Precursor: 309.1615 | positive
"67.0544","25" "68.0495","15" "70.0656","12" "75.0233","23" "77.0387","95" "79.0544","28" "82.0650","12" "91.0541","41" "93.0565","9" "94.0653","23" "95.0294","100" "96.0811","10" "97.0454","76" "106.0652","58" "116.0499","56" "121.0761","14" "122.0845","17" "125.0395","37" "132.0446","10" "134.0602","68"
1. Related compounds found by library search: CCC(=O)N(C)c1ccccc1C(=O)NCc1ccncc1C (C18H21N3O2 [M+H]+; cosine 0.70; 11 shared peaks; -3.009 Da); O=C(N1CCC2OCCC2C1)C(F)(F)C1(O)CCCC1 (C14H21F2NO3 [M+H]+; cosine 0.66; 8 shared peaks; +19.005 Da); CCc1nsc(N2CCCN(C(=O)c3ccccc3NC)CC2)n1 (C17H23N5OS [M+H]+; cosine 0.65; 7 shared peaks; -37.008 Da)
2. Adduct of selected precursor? [M+H]+
3. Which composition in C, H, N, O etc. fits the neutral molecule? C16H21FN2O3
4. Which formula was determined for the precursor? C16H22FN2O3+
5. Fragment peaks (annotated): 97.0454 C6H6F+; 95.0294 C6H4F+; 77.0387 C6H5+
6. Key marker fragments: 77.0387 = phenyl
7. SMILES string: O=C(COc1ccccc1F)N1CC(NC2CCOCC2)C1
8. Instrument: Bruker timsTOF Pro 2
9. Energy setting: 60 eV
10. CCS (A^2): 171.1
